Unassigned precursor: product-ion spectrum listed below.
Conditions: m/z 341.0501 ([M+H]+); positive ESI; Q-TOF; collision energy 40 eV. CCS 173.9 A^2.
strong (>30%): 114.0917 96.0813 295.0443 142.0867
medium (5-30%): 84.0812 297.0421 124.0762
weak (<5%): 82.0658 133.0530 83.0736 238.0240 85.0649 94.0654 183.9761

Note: [M+H]+ assumed; M = 341.0501 - 1.0073 = 340.0428 Da.
The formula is C14H17BrN2O3 (+1.7 ppm, RDBE 7).
Candidate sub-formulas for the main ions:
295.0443 C13H16BrN2O+, loss of formic acid (or H2O + CO) (CH2O2)
142.0867 C7H12NO2+, loss of C7H6BrNO
124.0762 C7H10NO+, loss of C7H8BrNO2
114.0917 C6H12NO+, loss of C8H6BrNO2
96.0813 C6H10N+, loss of C8H8BrNO3
84.0812 C5H10N+, loss of C9H8BrNO3
Which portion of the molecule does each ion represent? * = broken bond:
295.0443 *C1(C)CCCN1CC(=O)Nc1ccc(Br)cc1
142.0867 *CN1CCCC1(C)C(=O)O
114.0917 *C(=O)C1(C)CCCN1*
96.0813 *CN1CCCC1(*)C
Structure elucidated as CC1(C(=O)O)CCCN1CC(=O)Nc1ccc(Br)cc1; its formula is C14H17BrN2O3.
